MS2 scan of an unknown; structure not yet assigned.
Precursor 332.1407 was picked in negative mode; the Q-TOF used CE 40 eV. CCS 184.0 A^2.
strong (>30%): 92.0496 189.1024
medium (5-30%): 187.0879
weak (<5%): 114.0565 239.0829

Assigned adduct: [M-H]-. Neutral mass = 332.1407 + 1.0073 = 333.1480 Da.
Formula: C20H19N3O2, +0.7 ppm, RDBE 13 (one of 47 candidates at 10 ppm).
Major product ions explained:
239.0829 C14H11N2O2-, loss of C6H7N
189.1024 C11H13N2O-, loss of C9H5NO
187.0879 C11H11N2O-, loss of C9H7NO
92.0496 C6H6N-, loss of C14H12N2O2
Assigned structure O=C(Nc1ccccc1)C1CCCN1C(=O)c1ccc2cc[nH]c2c1; molecular formula C20H19N3O2.
Any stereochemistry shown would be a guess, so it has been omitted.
